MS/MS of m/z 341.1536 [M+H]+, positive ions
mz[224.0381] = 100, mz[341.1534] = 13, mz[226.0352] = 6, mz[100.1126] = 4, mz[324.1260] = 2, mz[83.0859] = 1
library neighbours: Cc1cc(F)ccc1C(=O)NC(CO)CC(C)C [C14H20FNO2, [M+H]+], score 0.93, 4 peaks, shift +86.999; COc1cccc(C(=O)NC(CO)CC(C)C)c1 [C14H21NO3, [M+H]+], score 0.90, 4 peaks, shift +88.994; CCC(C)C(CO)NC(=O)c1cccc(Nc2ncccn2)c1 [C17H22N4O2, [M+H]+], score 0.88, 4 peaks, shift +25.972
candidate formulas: C16H24N2O4S (+1.9 ppm), C21H21FO3 (-3.4 ppm), C14H21FN6OS (-5.4 ppm), C14H27ClFN2O2P (-5.7 ppm); 59 CHNOPSFCl formulas within 10 ppm
formula: C16H24N2O4S
fragments: 224.0381 C10H10NO3S+; 100.1126 C6H14N+
smiles: CC(C)CC(CO)NC(=O)c1ccc(N2CCCS2(=O)=O)cc1
instrument: Bruker timsTOF Pro 2
collision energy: 20 eV
ccs: 187.6
